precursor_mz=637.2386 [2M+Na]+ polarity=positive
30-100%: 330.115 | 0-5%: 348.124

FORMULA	C16H21NO3S
INSTRUMENT	Bruker timsTOF Pro 2
COLLISION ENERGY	stepped 20/40/60 eV
CCS	253.8
